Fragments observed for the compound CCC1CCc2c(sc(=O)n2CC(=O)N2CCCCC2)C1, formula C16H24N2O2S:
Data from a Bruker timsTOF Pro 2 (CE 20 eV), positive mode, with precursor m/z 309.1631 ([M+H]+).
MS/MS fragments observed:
86.098/8 <C5H12N+>
168.085/7 <C9H14NS+>
196.080/73 <C10H14NOS+>
224.075/100 <C11H14NO2S+>
309.164/11 <C16H25N2O2S+>
